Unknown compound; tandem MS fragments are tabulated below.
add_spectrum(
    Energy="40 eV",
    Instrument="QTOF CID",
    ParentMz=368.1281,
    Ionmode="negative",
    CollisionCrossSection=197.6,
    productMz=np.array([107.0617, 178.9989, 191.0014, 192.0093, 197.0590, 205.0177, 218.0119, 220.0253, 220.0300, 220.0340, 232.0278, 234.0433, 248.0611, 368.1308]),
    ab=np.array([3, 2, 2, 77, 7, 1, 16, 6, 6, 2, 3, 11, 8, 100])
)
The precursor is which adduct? [M-H]-. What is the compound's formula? C19H20ClN5O. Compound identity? 6-chloro-2-{[4-(4-methylpyridin-2-yl)piperazin-1-yl]methyl}-3,4-dihydroquinazolin-4-one. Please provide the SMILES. Cc1ccnc(N2CCN(Cc3nc4ccc(Cl)cc4c(=O)[nH]3)CC2)c1.
